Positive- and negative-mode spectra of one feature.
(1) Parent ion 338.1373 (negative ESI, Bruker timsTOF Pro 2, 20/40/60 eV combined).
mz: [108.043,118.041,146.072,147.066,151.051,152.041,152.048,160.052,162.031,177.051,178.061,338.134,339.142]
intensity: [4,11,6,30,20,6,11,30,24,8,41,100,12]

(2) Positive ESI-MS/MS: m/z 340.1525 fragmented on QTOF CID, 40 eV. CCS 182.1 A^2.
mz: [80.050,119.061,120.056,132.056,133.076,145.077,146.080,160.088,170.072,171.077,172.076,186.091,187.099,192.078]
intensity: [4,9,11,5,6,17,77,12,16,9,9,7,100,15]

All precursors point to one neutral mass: 339.1446 from 338.1373 as [M-H]-; 339.1452 from 340.1525 as [M+H]+.
1. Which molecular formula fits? C16H17N7O2
2. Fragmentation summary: from the [M+H]+ precursor, 192.078 C9H10N3O2+; 187.099 C10H11N4+; 170.072 C10H8N3+; 160.088 C9H10N3+; 145.077 C9H9N2+
3. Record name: 3-methyl-N-(1-{2-methylpyrazolo[1,5-a]pyrazin-4-yl}azetidin-3-yl)-5-nitropyridin-2-amine
4. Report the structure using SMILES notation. Cc1cc2c(N3CC(Nc4ncc([N+](=O)[O-])cc4C)C3)nccn2n1
